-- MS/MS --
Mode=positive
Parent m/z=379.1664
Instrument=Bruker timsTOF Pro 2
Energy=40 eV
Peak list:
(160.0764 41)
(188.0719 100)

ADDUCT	[M+H]+
CANDIDATE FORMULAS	C22H22N2O4 (+3.1 ppm), C14H24ClF5N4 (-4.9 ppm), C27H22O2 (-7.6 ppm), C20H21F3N2O2 (+9.5 ppm); 97 CHNOPSFCl formulas within 10 ppm
FORMULA	C22H22N2O4
SMILES	O=C(O)C1CN(C(=O)c2cccc(N3CCCC3=O)c2)CC1c1ccccc1
NAME	rac-(3R,4R)-1-[3-(2-oxopyrrolidin-1-yl)benzoyl]-4-phenylpyrrolidine-3-carboxylic acid
